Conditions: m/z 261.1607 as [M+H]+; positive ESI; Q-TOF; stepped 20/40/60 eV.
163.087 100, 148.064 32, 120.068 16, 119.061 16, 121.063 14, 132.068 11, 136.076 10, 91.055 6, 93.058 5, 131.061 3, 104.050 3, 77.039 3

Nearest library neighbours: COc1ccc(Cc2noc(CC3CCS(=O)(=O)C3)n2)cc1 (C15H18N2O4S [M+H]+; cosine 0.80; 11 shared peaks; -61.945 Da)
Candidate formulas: C14H25ClO2 (-3.4 ppm), C15H20N2O2 (+3.6 ppm), C8H17FN8O (+9.6 ppm); 9 CHNOPSFCl formulas within 10 ppm
Based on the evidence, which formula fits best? C15H20N2O2
Interpreted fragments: 163.087 C9H11N2O+, 148.064 C8H8N2O+, 121.063 C8H9O+, 120.068 C7H8N2+, 119.061 C7H7N2+
Proposed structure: CCC(C)Cc1nc(Cc2cccc(OC)c2)no1
Identify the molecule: 3-[(3-methoxyphenyl)methyl]-5-(2-methylbutyl)-1,2,4-oxadiazole
